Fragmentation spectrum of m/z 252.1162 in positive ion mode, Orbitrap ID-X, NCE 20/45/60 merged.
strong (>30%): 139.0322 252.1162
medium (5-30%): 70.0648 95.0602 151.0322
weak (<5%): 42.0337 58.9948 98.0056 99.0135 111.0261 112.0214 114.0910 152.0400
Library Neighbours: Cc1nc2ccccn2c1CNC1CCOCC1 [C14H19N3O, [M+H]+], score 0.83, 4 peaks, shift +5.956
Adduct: [M+H]+
Formula: C12H17N3OS
Fragments: 151.0322 C7H7N2S+, 139.0322 C6H7N2S+, 70.0648 C4H8N+
Name: N-({6-methylimidazo[2,1-b][1,3]thiazol-5-yl}methyl)oxan-4-amine
Smiles: n1c(C)c(CNC2CCOCC2)n2ccsc12
